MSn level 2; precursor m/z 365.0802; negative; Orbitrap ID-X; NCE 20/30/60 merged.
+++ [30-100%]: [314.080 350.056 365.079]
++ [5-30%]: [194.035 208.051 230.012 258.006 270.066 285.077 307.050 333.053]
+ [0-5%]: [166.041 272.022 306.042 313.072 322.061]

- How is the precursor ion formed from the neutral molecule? [M-H]-
- Give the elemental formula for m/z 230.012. C11H5ClN3O-
- What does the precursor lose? CH3 (a methyl radical) to 350.056; CH4O (methanol) to 333.053
- Provide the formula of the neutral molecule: C19H15ClN4O2
- Equivalents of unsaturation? 14
- Which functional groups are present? amide, methoxy, benzene ring, pyridine, indole, aryl chloride
- Predicted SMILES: COc1c(Cl)cc2c([nH]c3cnccc32)c1NC(=O)c1cccnc1C
